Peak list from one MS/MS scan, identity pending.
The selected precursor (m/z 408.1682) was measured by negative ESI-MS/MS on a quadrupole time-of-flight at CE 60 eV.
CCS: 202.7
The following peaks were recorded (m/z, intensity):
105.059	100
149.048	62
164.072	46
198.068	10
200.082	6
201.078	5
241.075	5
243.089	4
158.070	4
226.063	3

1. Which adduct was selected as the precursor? [M-H]-
2. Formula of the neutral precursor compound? C21H23N5O4
3. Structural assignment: COC(=O)c1ccc(C)c(NC(=O)CCc2c(C)nc3c(C(N)=O)cnn3c2C)c1
